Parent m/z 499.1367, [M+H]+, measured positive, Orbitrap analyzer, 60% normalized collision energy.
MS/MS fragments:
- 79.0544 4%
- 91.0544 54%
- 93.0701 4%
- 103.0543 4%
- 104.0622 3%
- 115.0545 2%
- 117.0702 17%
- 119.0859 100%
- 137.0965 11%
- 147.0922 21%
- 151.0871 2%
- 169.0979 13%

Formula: C25H26N2O5S2
Smiles: Cc1cc(C)c(S(=O)(=O)n2c(=O)n(S(=O)(=O)c3cc(C)c(C)cc3C)c3ccccc32)cc1C
